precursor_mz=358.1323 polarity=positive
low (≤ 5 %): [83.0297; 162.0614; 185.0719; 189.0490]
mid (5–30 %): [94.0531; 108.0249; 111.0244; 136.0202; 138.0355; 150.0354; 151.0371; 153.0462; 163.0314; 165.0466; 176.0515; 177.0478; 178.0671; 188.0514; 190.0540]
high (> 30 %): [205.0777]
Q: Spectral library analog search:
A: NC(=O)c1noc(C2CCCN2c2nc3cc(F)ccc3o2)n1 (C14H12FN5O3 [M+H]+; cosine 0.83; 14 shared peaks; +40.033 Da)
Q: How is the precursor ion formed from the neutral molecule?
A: [M+H]+
Q: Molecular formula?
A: C17H16FN5O3
Q: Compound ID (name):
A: N-cyclopropyl-5-[1-(5-fluoro-1,3-benzoxazol-2-yl)pyrrolidin-2-yl]-1,2,4-oxadiazole-3-carboxamide
Q: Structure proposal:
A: O=C(NC1CC1)c1noc(C2CCCN2c2nc3cc(F)ccc3o2)n1
Q: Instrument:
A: Bruker timsTOF Pro 2
Q: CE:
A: 60 eV
Q: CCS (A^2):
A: 183.7
